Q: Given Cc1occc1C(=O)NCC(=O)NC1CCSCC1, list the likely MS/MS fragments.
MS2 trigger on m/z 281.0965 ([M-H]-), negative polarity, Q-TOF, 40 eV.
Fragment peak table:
81.035:100[C5H5O-] 199.054:42[C8H11N2O2S-] 164.035:26[C8H6NO3-] 127.088:25[C6H11N2O-] 171.059:18[C7H11N2OS-] 124.040:18[C6H6NO2-] 138.055:16[C7H8NO2-] 173.075:16[C7H13N2OS-] 108.044:14[C6H6NO-] 94.030:8[C5H4NO-] 125.071:7[C6H9N2O-] 99.019:6[C3H3N2O2-]
Ion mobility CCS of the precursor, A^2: 166.3
